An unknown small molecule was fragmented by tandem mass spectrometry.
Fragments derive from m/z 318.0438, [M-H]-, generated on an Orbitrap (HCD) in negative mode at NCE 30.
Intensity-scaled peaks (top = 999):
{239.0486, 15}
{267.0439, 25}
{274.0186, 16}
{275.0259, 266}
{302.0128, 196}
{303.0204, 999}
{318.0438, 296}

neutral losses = CH3 (a methyl radical) to 303.0204
formula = C15H11ClFN3O2
smiles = COc1cc2ncnc(Nc3ccc(F)c(Cl)c3)c2cc1O
